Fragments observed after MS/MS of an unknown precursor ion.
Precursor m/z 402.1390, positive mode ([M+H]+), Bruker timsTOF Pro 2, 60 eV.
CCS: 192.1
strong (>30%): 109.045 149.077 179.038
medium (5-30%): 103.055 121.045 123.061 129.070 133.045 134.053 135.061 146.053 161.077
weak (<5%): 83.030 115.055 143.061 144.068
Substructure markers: 109.045 = fluorobenzyl. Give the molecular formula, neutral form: C21H21ClFN3O2. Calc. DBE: 12. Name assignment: N-[(7-chloro-1-methyl-1H-1,3-benzodiazol-2-yl)methyl]-4-(3-fluorophenyl)oxane-4-carboxamide. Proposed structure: Cn1c(CNC(=O)C2(c3cccc(F)c3)CCOCC2)nc2cccc(Cl)c21.
